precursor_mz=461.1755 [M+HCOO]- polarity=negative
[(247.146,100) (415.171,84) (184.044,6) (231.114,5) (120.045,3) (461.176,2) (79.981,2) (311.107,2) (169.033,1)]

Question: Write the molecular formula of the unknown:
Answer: C22H28N2O4S
Question: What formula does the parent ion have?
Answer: C23H29N2O6S-
Question: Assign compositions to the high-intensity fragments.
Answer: 415.171 C22H27N2O4S-; 247.146 C14H19N2O2-; 184.044 C8H10NO2S-
Question: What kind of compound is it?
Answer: Organoheterocyclic compounds / Piperidines
Question: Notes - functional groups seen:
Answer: amide; methoxy; sulfonamide; benzene ring; piperidine
Question: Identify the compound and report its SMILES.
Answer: COc1ccc(CNC(=O)C2CCN(S(=O)(=O)Cc3ccccc3C)CC2)cc1
Question: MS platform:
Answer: Bruker timsTOF Pro 2
Question: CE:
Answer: stepped 20/40/60 eV
Question: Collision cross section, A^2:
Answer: 211.9
